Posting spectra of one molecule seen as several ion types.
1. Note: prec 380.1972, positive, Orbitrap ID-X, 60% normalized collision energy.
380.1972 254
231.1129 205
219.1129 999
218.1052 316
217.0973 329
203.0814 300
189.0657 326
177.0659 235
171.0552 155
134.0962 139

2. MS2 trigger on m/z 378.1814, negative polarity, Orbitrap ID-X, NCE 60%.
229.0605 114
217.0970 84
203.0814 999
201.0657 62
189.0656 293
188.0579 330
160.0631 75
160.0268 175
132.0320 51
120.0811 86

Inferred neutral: 379.1899 from 380.1972 as [M+H]+, 379.1887 from 378.1814 as [M-H]-
Formula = C22H25N3O3
Fragments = from the [M-H]- precursor, 229.0605 C12H9N2O3-, 203.0814 C11H11N2O2-, 189.0656 C10H9N2O2-, 188.0579 C10H8N2O2-, 120.0811 C8H10N-
Name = N-(4-ethylphenyl)-2-(2-isopropyl-6,7-dihydro-1H-[1,4]dioxino[2,3-f]benzimidazol-1-yl)acetamide
Smiles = CCc1ccc(NC(=O)Cn2c(C(C)C)nc3cc4c(cc32)OCCO4)cc1
